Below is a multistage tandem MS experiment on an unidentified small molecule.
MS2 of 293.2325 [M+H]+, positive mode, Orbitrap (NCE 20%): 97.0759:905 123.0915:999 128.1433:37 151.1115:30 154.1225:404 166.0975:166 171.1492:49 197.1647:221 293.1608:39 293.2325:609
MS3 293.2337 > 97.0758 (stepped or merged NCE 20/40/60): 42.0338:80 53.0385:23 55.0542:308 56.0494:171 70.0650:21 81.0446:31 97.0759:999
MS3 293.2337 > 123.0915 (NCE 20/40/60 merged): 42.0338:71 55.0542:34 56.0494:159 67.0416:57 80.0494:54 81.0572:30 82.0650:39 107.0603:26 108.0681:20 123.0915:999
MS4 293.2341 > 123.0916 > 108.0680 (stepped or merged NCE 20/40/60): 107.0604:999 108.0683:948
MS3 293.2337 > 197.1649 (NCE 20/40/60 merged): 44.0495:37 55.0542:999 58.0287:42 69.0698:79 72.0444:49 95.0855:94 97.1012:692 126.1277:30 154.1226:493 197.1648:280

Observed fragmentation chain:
C16H29N4O+ -(C11H20N2O)-> C5H9N2+
C16H29N4O+ -(C9H18N2O)-> C7H11N2+ -(CH3)-> C6H8N2+
C16H29N4O+ -(C5H8N2)-> C11H21N2O+
Anyone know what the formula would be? C16H28N4O
Putative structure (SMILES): Cc1c(C(C)NC(=O)N(C)CC2CCCCC2)cnn1C
Identify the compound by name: 1-(cyclohexylmethyl)-3-[1-(1,5-dimethyl-1H-pyrazol-4-yl)ethyl]-1-methylurea
